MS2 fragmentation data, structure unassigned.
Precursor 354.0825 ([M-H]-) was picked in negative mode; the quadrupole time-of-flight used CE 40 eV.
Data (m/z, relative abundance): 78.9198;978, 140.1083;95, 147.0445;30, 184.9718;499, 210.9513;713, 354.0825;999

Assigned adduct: [M-H]-. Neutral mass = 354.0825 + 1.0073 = 355.0898 Da.
Elemental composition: C15H22BrN3O2, +0.7 ppm, RDBE 6.
Candidate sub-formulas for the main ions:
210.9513 C7H4BrN2O-, loss of C8H17NO
184.9718 C6H6BrN2-, loss of C9H15NO2
140.1083 C8H14NO-, loss of C7H7BrN2O
78.9198 Br-, loss of C15H21N3O2; bromide
Record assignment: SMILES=Cc1ncc(Br)cc1NC(=O)N1CCCC(CCO)CC1; formula=C15H22BrN3O2
